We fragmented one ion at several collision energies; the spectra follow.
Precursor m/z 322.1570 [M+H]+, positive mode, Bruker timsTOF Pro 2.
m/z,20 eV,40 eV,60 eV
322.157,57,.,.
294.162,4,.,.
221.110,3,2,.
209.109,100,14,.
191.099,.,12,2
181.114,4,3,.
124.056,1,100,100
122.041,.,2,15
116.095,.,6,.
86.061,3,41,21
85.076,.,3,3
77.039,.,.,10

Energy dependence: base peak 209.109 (C11H14FN2O+) at low CE -> 124.056 (C7H7FN+) at high CE.
- Write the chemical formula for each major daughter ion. 209.109 C11H14FN2O+, 191.099 C11H12FN2+, 124.056 C7H7FN+, 122.041 C7H5FN+, 86.061 C4H8NO+
- Empirical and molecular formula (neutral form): C16H20FN3O3
- Canonical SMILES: CN(C(=O)C1CNCCO1)C1CCN(c2ccccc2F)C1=O
